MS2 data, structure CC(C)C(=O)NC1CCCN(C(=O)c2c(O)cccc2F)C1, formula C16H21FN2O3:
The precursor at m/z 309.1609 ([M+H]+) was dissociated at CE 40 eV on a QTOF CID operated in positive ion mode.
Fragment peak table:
n mz I(rel) label
1 83.029 3 C5H4F+
2 84.081 100 C5H10N+
3 101.108 3 C5H13N2+
4 139.019 65 C7H4FO2+
5 154.123 11 C9H16NO+
6 171.150 17 C9H19N2O+
7 222.093 4 C12H13FNO2+
Ion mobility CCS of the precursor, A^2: 167.7
